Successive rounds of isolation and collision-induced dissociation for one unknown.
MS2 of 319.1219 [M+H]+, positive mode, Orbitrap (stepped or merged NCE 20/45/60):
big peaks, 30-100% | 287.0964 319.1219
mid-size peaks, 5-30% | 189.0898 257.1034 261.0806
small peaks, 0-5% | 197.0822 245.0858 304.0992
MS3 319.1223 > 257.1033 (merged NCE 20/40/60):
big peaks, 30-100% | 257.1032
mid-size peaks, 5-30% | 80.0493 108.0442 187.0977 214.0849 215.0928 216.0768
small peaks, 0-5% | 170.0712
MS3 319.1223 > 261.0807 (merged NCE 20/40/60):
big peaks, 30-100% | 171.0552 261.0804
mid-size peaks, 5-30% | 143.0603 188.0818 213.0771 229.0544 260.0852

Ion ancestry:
C15H19N4O2S+ -(C2H6S)-> C13H13N4O2+
C15H19N4O2S+ -(C3H6O)-> C12H13N4OS+
Identify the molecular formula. C15H18N4O2S. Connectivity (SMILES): COc1ccc(NC(C)=O)cc1Nc1nc(SC)ncc1C.
